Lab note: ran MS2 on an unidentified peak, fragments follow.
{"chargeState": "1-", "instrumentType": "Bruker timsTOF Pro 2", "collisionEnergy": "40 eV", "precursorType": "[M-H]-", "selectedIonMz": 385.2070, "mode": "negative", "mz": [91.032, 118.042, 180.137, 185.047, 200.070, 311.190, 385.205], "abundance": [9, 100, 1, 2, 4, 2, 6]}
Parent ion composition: C21H29N4OS-. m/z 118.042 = C6H4N3-. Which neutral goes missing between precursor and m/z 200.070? C11H21S. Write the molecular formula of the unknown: C21H30N4OS. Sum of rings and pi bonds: 9. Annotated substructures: amide; thioether; pyridine. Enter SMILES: CSCCC(NC(=O)C1CCC2CCCCC2C1)c1nnc2ccccn12.
